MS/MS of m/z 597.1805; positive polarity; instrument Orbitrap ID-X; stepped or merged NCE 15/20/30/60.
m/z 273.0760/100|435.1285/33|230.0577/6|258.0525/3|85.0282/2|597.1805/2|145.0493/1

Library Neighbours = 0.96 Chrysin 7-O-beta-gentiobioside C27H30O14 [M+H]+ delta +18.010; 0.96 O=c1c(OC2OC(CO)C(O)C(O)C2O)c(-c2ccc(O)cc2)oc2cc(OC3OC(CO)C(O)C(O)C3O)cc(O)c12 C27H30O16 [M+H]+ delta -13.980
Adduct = [M+H]+
Candidate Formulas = C27H32O15 (-1.5 ppm), C25H22F6N8O3 (+2.2 ppm), C26H29F4N6O2PS (-2.4 ppm), C22H35Cl2F4N4O4P (+3.9 ppm); 429 CHNOPSFCl formulas within 5 ppm
Formula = C27H32O15
Fragments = 435.1285 C21H23O10+; 273.0760 C15H13O5+; 230.0577 C13H10O4+
Np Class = Polyketides / Xanthones
Smiles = COc1cc(OC2OC(COC3OC(CO)C(O)C(O)C3O)C(O)C(O)C2O)c2c(c1)cc(O)c1c(=O)cc(C)oc12
Name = Isorubrofusarin-6-O-|A-gentiobioside
Main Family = Fabaceae
